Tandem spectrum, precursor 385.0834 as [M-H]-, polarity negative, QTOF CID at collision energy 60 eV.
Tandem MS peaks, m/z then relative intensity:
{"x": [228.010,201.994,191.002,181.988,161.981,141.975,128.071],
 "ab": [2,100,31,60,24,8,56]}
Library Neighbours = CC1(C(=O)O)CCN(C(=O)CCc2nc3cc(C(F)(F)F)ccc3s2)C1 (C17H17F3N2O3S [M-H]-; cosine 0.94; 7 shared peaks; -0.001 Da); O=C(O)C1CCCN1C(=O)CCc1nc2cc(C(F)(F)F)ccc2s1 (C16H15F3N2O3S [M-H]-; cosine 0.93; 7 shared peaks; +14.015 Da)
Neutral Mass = 386.0912
Formula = C17H17F3N2O3S
Fragments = 201.994 C8H3F3NS-; 181.988 C8H2F2NS-; 161.981 C8HFNS-; 128.071 C6H10NO2-
Smiles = O=C(O)C1CCCN(C(=O)CCc2nc3cc(C(F)(F)F)ccc3s2)C1
